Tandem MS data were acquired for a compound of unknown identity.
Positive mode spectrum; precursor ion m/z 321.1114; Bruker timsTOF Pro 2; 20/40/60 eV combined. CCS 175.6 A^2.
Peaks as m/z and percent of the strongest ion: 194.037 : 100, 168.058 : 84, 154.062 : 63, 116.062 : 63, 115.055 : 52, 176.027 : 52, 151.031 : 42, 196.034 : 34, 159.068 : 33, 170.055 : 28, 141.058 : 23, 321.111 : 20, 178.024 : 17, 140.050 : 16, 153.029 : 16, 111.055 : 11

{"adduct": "[M+H]+", "formula": "C15H17ClN4O2", "smiles": "Cc1noc(CCNC(=O)N2CCc3c(Cl)cccc3C2)n1"}
